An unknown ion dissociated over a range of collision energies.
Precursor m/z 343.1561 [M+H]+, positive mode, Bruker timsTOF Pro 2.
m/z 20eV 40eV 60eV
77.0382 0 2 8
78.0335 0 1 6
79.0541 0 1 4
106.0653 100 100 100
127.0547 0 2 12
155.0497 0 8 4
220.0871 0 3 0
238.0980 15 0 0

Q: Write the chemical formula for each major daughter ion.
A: 238.0980 C14H12N3O+, 127.0547 C10H7+, 106.0653 C7H8N+
Q: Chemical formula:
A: C21H18N4O
Q: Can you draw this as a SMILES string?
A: O=C(Nc1ccn(CCc2ccncc2)n1)c1cccc2ccccc12
